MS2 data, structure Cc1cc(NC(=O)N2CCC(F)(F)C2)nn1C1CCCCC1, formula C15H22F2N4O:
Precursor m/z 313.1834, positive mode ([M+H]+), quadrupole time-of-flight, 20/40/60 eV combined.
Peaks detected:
#Mass|height|assignment
68.0502|3.0|C4H6N+
83.0861|2.3|C6H11+
88.0562|10.8|C4H7FN+
96.0562|5.1|C4H6N3+
108.0624|37.8|C4H8F2N+
124.0510|79.5|C5H6N3O+
134.0415|2.3|C5H6F2NO+
206.1294|18.8|C11H16N3O+
231.1056|30.4|C9H13F2N4O+
313.1842|100.0|C15H23F2N4O+
